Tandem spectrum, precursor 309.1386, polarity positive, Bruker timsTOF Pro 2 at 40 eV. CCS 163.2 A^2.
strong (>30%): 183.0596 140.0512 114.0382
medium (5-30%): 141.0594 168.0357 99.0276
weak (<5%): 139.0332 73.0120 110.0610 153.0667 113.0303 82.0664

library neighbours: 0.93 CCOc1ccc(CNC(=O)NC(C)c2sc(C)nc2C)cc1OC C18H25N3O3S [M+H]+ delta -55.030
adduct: [M+H]+
candidate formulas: C14H20N4O2S (+2.0 ppm), C13H25ClN2O2S (-3.9 ppm), C18H22ClFO (-9.7 ppm); 35 CHNOPSFCl formulas within 10 ppm
formula: C14H20N4O2S
smiles: s1c(C)nc(C)c1C(C)NC(=O)NCc1c(C)noc1C
